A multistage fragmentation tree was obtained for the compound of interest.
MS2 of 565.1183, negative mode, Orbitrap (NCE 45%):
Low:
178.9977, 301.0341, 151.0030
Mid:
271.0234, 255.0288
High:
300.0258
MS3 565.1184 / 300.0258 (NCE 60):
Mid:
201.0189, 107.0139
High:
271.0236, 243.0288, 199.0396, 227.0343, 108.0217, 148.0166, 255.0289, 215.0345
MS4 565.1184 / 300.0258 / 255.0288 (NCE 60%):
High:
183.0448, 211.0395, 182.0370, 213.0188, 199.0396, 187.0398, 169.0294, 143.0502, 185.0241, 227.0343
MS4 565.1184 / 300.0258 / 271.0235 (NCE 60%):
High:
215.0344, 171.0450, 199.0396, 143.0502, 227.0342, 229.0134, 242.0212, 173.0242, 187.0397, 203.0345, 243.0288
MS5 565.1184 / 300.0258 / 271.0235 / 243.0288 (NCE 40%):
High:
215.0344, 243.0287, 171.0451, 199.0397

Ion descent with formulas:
C25H25O15-, minus C10H17O8 gives C15H8O7-, minus CHO2 gives C14H7O5-
C25H25O15-, minus C10H17O8 gives C15H8O7-, minus CHO gives C14H7O6-, minus CO gives C13H7O5-
{"adduct": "[M-H]-", "formula": "C25H26O15", "class": "Flavonoids / Flavonoid glycosides", "np_class": "Shikimates and Phenylpropanoids; Flavonoids", "name": "Quercetin 3-xylosyl-(1->2)-alpha-L-arabinofuranoside", "smiles": "C1(O)C(O)COC(OC2C(Oc3c(-c4ccc(O)c(O)c4)oc4cc(O)cc(O)c4c3=O)OC(CO)C2O)C1O"}
